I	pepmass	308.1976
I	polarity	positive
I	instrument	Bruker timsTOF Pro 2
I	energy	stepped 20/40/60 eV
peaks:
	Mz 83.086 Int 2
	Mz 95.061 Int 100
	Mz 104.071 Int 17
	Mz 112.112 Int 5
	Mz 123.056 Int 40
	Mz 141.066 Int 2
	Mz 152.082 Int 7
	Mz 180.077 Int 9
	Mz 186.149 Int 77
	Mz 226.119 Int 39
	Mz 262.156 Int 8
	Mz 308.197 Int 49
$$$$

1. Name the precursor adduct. [M+H]+
2. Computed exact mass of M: 307.1896
3. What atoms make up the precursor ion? C16H26N3O3+
4. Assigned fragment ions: 186.149 C10H20NO2+, 123.056 C6H7N2O+, 95.061 C5H7N2+
5. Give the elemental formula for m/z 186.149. C10H20NO2+
6. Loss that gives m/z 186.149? C6H6N2O
7. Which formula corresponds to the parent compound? C16H25N3O3
8. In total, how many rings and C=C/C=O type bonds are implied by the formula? 6
9. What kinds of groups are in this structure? ester; amide; pyrazole
10. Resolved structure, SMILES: CCOC(=O)CN(C(=O)Cc1cnn(C)c1)C1CCCCC1
